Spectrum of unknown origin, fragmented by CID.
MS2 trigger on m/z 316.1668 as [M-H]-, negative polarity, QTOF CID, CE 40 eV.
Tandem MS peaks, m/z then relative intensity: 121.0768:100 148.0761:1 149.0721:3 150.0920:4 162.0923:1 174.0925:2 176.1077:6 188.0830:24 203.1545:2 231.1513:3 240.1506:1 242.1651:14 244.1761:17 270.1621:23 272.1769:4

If [M-H]- is correct, the neutral compound is 316.1668 + 1.0073 = 317.1741 Da.
Even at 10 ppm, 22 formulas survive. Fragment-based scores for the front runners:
C17H23N3O3 +0.4 ppm, 92%
C11H24N7O2P +3.7 ppm, 88%
C10H20FN9O2 +5.3 ppm, 80%
C15H20FN7 -7.4 ppm, 90%
Fragment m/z 272.1769 (C16H22N3O-) is derivable from C17H23N3O3 only; C15H20FN7 lacks the atoms for it.
Looks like C17H23N3O3 is the answer: fragments fit, +0.4 ppm, RDBE 8.
Reading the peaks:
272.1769 C16H22N3O-, loss of carbon dioxide (CO2)
270.1621 C16H20N3O-, loss of formic acid (or H2O + CO) (CH2O2)
242.1651 C15H20N3-, loss of C2H2O3
231.1513 C14H19N2O-, loss of C3H3NO2
188.0830 C10H10N3O-, loss of C7H12O2
150.0920 C9H12NO-, loss of C8H10N2O2
121.0768 C7H9N2-, loss of C10H13NO3
Interpreted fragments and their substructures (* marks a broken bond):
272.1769 *C1CC2CCCCC2N1C(=O)c1cc(C)nnc1CC
270.1621 *C1CC2CCCCC2N1C(=O)c1cc(C)nnc1CC
121.0768 *c1cc(C)nnc1CC
Result: 1-(3-ethyl-6-methylpyridazine-4-carbonyl)-octahydro-1H-indole-2-carboxylic acid | C17H23N3O3 | C1CCC2C(C1)CC(C(=O)O)N2C(=O)c1cc(C)nnc1CC
